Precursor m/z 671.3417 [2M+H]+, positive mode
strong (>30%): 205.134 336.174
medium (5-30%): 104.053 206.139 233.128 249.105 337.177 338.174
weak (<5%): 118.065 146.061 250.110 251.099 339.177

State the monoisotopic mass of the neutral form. 335.1667
Anyone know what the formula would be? C17H25N3O2S
What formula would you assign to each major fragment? 336.174 C17H26N3O2S+, 249.105 C13H17N2OS+, 205.134 C12H17N2O+
Which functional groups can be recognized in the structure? amide, aniline nitrogen, thioether, benzene ring
What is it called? 2-({4-[2-oxo-2-(thiomorpholin-4-yl)ethyl]phenyl}amino)-N-propylacetamide
Can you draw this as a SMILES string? CCCNC(=O)CNc1ccc(CC(=O)N2CCSCC2)cc1
Instrument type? Bruker timsTOF Pro 2
Energy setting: stepped 20/40/60 eV
Collision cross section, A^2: 268.0
